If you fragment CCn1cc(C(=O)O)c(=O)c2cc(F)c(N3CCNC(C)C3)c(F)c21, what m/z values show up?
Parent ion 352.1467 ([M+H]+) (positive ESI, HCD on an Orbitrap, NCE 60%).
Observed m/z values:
s [over 30%]: 44.049 [C2H6N+], 237.083 [C12H11F2N2O+]
m [5 to 30%]: 58.065 [C3H8N+], 194.065 [C10H8F2N2+], 195.049 [C10H7F2NO+], 197.052, 202.053 [C11H7FN2O+], 203.061 [C11H8FN2O+], 208.056 [C11H8F2NO+], 208.080 [C11H10F2N2+], 209.052 [C10H7F2N2O+], 217.077 [C12H10FN2O+], 222.060 [C11H8F2N2O+], 223.068 [C11H9F2N2O+], 236.075 [C12H10F2N2O+], 265.114 [C14H15F2N2O+]
